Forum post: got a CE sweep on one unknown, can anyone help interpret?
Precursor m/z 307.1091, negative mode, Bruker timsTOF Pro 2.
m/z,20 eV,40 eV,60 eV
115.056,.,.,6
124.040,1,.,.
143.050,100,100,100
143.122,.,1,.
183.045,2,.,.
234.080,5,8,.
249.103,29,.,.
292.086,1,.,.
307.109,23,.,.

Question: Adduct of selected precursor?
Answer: [M-H]-
Question: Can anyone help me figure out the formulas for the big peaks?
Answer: 249.103 C16H13N2O-; 143.050 C10H7O-
Question: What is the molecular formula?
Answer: C18H16N2O3
Question: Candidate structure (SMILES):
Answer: COc1ccc(NC(=O)COc2cccc3ccccc23)cn1
Question: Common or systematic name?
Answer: N-(6-methoxypyridin-3-yl)-2-(naphthalen-1-yloxy)acetamide
